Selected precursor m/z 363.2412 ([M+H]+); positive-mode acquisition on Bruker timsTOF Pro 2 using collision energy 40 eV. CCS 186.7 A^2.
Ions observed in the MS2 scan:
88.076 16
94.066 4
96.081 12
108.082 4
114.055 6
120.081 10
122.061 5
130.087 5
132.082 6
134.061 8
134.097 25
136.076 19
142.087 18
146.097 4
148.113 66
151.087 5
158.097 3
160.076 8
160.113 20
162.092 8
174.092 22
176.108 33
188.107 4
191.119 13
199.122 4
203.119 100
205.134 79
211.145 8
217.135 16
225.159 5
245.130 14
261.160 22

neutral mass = 362.2318
precursor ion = C19H31N4O3+
fragments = 205.134 C12H17N2O+; 203.119 C12H15N2O+; 148.113 C10H14N+
formula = C19H30N4O3
rdbe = 7
groups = amide; tertiary amine; piperidine; morpholine
smiles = CNC(=O)c1ccc(C2CCCCN2CCC(=O)N2CCOCC2)n1C
